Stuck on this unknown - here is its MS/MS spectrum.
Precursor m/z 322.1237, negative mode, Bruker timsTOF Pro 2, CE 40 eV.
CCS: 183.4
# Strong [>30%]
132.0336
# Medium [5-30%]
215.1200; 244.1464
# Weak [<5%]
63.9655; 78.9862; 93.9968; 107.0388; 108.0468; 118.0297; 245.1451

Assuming [M-H]-, what neutral mass results? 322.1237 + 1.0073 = 323.1310 Da.
For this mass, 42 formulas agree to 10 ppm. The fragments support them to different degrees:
C12H22FN3O4S -1.6 ppm, 98%
C15H21N3O3S +1.9 ppm, 98%
C13H26NO4PS -3.2 ppm, 98%
C11H20F2N5O2P -4.0 ppm, 99%
C9H22N7O2PS +5.1 ppm, 99%
Candidates C15H21N3O3S and C11H20F2N5O2P explain the spectrum equally; C15H21N3O3S is correct (+1.9 ppm, RDBE 7).
Which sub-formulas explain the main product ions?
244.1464 C14H18N3O-, loss of CH2O2S
215.1200 C13H15N2O-, loss of C2H5NO2S
132.0336 C7H4N2O-, loss of C8H16NO2S
93.9968 CH4NO2S-, loss of C14H16N2O
Possible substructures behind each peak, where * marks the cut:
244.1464 *NCCC1CCCCN1c1nc2ccccc2o1
215.1200 *CC1CCCCN1c1nc2ccccc2o1
132.0336 *N(*)c1nc2ccccc2o1
93.9968 *NS(C)(=O)=O
The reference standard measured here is N-{2-[1-(1,3-benzoxazol-2-yl)piperidin-2-yl]ethyl}methanesulfonamide, C15H21N3O3S, CS(=O)(=O)NCCC1CCCCN1c1nc2ccccc2o1.
